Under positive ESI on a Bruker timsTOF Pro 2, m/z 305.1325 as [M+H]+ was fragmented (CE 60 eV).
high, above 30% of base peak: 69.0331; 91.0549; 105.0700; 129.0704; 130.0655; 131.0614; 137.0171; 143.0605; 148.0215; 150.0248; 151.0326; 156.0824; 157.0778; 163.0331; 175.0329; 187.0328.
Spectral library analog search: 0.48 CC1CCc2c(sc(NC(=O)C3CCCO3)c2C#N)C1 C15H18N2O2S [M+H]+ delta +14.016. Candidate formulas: C9H20N8S2 (0.0 ppm), C16H20N2O2S (+2.2 ppm), C8H16F4N6O2 (-6.1 ppm), C9H21FN2O8 (-9.8 ppm); 42 CHNOPSFCl formulas within 10 ppm. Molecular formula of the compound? C16H20N2O2S. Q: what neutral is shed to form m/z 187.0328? C6H14O2. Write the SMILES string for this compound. N#Cc1c(NC(=O)C2CCOC2)sc2c1CCCCCC2.
